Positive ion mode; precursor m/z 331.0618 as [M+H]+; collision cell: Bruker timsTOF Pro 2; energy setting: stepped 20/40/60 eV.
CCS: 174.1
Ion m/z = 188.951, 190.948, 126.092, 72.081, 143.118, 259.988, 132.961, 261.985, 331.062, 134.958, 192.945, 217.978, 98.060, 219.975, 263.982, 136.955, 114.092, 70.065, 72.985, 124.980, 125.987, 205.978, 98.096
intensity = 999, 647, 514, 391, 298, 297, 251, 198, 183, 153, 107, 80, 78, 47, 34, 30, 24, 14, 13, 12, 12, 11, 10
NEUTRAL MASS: 330.0538
FRAGMENTS: 259.988 C10H8Cl2NO3+, 188.951 C7H3Cl2O2+, 143.118 C7H15N2O+, 126.092 C7H12NO+, 72.081 C4H10N+
FORMULA: C14H16Cl2N2O3
SMILES: O=C(NCCC(=O)N1CCCC1)c1ccc(Cl)c(Cl)c1O
